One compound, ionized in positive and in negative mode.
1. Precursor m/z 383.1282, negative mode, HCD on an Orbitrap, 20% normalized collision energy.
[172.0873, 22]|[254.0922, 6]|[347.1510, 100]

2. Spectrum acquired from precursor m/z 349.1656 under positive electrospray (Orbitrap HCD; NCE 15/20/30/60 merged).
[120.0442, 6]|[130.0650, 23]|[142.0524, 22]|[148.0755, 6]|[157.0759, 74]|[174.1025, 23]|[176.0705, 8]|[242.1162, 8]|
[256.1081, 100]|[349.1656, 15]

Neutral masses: 348.1588 from 383.1282 as [M+Cl]-; 348.1583 from 349.1656 as [M+H]+.
1. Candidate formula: C20H20N4O2
2. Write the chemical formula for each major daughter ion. from the [M+Cl]- precursor, 347.1510 C20H19N4O2-; 172.0873 C10H10N3-
3. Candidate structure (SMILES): Cc1[nH]c2ccccc2c1C=NNC(=O)CCC(=O)Nc1ccccc1
